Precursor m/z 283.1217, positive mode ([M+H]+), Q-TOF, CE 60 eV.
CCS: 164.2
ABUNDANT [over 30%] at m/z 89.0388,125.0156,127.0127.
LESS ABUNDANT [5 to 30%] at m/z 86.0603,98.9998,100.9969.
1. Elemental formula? C14H19ClN2O2
2. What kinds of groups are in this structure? amide; secondary amine; benzene ring; morpholine; aryl chloride
3. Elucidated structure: CCN(Cc1ccccc1Cl)C(=O)C1CNCCO1
